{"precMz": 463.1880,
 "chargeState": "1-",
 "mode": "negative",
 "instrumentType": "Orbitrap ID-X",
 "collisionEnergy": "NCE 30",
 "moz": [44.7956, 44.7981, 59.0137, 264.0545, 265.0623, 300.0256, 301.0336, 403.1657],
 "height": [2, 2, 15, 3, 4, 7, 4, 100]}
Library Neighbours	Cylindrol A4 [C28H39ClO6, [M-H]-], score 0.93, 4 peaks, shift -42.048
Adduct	[M-H]-
Neutral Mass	464.1966
Formula	C25H33ClO6
Diagnostic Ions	59.0137 = acetate or sugar cross-ring ion
Smiles	CC(=O)OC(CC1(C)C(C)CCC(=O)C1C)C(C)=CCc1c(O)c(Cl)c(C)c(C=O)c1O
Reported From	Neonectria coccinea, Nectria selenosporii
